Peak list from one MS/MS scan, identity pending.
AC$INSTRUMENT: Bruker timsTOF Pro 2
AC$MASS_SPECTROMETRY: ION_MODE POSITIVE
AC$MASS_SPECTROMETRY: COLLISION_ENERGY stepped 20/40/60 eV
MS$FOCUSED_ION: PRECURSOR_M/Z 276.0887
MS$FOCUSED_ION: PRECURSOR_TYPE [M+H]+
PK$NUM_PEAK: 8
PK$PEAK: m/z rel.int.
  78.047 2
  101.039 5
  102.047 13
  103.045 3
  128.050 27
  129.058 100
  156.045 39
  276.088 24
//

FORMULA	C15H9N5O
GROUPS	benzene ring; pyridine
SMILES	c1ccc2c(-c3nc(-c4cnccn4)no3)ccnc2c1
